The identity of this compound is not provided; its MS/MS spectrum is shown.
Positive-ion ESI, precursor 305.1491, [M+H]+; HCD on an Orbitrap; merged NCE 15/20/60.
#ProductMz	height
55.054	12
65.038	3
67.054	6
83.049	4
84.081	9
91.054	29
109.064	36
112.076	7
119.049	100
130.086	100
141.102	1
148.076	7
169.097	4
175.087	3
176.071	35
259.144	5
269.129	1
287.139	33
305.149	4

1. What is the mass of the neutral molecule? 304.1423
2. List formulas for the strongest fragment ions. 287.139 C16H19N2O3+; 176.071 C10H10NO2+; 130.086 C6H12NO2+; 119.049 C8H7O+; 109.064 C7H9O+; 91.054 C7H7+; 84.081 C5H10N+; 55.054 C4H7+
3. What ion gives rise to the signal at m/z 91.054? C7H7+
4. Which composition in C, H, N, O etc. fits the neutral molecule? C16H20N2O4
5. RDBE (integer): 8
6. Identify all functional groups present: carboxylic acid; amide; benzene ring
7. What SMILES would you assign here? Cc1cccc(C(=O)NCC(=O)NCC2(C(=O)O)CCC2)c1
